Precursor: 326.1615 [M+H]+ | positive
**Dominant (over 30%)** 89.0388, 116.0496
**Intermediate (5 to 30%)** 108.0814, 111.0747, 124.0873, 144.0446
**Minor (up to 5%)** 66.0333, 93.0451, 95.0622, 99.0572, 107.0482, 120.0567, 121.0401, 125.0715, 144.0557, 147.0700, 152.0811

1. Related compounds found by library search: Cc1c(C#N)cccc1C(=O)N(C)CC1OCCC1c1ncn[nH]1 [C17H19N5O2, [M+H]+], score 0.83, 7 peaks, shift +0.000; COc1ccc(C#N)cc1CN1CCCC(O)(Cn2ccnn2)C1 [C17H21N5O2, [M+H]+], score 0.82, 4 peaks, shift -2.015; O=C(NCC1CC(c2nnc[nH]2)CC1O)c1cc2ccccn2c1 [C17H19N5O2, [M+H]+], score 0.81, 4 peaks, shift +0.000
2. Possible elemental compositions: C17H19N5O2 (+1.1 ppm), C12H20ClN9 (+3.7 ppm), C14H25F2NO3S (+5.9 ppm), C9H20FN7O5 (+9.9 ppm); 30 CHNOPSFCl formulas within 10 ppm
3. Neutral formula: C17H19N5O2
4. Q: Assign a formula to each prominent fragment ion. 144.0446 C9H6NO+; 116.0496 C8H6N+; 89.0388 C7H5+
5. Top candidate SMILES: Cc1cc(C#N)ccc1C(=O)N(C)CC1OCCC1c1ncn[nH]1
6. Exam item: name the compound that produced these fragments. 4-cyano-N,2-dimethyl-N-{[(2S,3S)-3-(1H-1,2,4-triazol-5-yl)oxolan-2-yl]methyl}benzamide
7. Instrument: Bruker timsTOF Pro 2
8. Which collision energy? 60 eV
9. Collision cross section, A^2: 181.4
